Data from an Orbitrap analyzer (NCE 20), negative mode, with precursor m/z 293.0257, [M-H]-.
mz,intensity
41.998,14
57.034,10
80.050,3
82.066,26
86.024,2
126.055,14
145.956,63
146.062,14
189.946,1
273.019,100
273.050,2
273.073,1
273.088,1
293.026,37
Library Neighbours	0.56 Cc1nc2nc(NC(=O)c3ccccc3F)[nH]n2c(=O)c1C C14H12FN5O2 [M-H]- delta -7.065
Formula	C11H13Cl2FN2O2
Diagnostic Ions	41.998 = cyanate
Smiles	CC(C)(O)C(F)CNC(=O)c1cnc(Cl)cc1Cl
Name	(R)-4,6-DICHLORO-N-(2-FLUORO-3-HYDROXY-3-METHYLBUTYL)NICOTINAMIDE
